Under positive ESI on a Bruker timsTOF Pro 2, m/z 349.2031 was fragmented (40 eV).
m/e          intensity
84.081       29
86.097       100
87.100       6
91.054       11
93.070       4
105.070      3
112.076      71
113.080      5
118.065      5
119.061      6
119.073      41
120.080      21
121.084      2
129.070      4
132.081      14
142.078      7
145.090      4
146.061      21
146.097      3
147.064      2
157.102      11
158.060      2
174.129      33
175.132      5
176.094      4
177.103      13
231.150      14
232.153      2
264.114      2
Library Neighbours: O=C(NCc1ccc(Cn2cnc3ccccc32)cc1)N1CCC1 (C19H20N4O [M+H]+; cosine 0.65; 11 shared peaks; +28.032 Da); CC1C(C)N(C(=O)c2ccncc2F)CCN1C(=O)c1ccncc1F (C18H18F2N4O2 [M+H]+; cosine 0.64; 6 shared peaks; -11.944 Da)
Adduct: [M+H]+
Formula: C21H24N4O
Smiles: CN(C(=O)NCc1ccc(Cn2cnc3ccccc32)cc1)C1CCC1
